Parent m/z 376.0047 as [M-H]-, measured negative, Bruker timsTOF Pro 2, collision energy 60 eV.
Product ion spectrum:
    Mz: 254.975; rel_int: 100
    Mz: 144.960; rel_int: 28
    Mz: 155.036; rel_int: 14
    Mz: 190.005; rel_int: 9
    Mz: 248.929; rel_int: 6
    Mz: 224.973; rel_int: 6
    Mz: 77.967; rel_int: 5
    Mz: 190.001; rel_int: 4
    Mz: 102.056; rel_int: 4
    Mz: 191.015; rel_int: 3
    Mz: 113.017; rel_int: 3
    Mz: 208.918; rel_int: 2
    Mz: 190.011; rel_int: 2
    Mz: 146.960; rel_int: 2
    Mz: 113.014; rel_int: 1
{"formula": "C12H13Cl2N5O3S", "smiles": "CN(C)C(=O)Cn1cnc(NS(=O)(=O)c2cc(Cl)ccc2Cl)n1"}
